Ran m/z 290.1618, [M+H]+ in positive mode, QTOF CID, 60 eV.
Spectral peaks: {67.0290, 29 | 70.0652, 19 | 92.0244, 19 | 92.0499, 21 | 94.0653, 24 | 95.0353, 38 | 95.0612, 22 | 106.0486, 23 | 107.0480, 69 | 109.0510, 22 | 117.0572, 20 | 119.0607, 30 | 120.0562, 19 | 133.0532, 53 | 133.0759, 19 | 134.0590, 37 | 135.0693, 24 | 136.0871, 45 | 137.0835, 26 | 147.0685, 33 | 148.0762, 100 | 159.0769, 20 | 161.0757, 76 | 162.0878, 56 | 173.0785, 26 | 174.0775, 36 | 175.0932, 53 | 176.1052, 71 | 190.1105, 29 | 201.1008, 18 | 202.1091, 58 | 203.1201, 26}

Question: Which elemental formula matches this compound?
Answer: C14H19N5O2
Question: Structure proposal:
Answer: c1(CCC)cc(N2CCCC2C(=O)OC)n2ncnc2n1
Question: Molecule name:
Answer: methyl 1-{5-propyl-[1,2,4]triazolo[1,5-a]pyrimidin-7-yl}pyrrolidine-2-carboxylate
